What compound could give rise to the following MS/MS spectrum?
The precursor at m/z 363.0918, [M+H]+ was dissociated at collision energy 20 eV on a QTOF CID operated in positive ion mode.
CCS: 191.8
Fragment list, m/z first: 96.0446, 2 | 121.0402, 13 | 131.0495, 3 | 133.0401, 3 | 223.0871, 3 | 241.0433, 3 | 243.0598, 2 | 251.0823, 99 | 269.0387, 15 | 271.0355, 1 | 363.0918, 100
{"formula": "C19H14N4O2S", "smiles": "O=C(Nc1ccncc1)c1oc2ccccc2c1CSc1ncccn1"}
